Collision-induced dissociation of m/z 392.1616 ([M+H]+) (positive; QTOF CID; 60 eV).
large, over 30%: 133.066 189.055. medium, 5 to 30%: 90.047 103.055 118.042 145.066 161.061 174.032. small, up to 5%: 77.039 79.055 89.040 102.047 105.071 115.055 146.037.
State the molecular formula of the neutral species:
C22H21N3O4
What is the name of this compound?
N-(1,5-dimethyl-3-oxo-2-phenyl-2,3-dihydro-1H-pyrazol-4-yl)-5-methoxy-3-methyl-1-benzofuran-2-carboxamide
Translate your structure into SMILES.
COc1ccc2oc(C(=O)Nc3c(C)n(C)n(-c4ccccc4)c3=O)c(C)c2c1
